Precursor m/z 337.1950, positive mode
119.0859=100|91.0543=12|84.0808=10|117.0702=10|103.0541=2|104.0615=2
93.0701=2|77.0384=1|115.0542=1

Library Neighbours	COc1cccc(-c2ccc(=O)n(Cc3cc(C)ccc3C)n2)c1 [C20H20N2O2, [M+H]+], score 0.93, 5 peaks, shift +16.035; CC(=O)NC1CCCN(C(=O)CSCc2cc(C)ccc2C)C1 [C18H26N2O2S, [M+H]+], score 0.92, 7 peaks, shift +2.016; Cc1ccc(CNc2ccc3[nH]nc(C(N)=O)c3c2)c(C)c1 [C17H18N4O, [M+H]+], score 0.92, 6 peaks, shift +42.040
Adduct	[M+H]+
Formula	C18H28N2O2S
Precursor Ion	C18H29N2O2S+
Fragments	119.0859 C9H11+, 117.0702 C9H9+, 91.0543 C7H7+, 84.0808 C5H10N+
Smiles	Cc1ccccc1C(C)N1CCC(N2CCS(=O)(=O)CC2)CC1
Name	4-{1-[1-(2-methylphenyl)ethyl]piperidin-4-yl}-1lambda6-thiomorpholine-1,1-dione
Instrument	Bruker timsTOF Pro 2
Collision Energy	40 eV
Ccs	176.5
